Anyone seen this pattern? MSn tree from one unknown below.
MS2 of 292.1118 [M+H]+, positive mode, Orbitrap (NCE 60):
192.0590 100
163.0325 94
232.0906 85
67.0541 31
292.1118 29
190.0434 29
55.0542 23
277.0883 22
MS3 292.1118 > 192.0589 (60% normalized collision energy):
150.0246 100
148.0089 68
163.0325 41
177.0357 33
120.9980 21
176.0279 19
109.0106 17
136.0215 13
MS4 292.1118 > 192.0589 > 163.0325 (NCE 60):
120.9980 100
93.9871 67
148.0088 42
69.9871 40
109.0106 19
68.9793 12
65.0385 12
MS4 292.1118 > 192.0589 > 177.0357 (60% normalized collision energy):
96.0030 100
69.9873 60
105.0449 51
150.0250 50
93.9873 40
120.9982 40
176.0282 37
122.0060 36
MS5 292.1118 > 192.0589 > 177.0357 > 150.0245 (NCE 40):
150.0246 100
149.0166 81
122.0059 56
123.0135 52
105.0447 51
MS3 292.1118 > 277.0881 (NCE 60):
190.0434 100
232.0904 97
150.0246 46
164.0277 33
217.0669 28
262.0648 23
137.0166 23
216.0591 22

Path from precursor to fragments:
C14H18N3O2S+ -(C5H8O2)-> C9H10N3S+ -(CH3N)-> C8H7N2S+
C14H18N3O2S+ -(C5H8O2)-> C9H10N3S+ -(CH3)-> C8H7N3S+ -(CHN)-> C7H6N2S+
C14H18N3O2S+ -(CH3)-> C13H15N3O2S+
Formula: C14H17N3O2S
Smiles: c1nc(N2CC(C)C(C(=O)O)C2)c2cc(CC)sc2n1
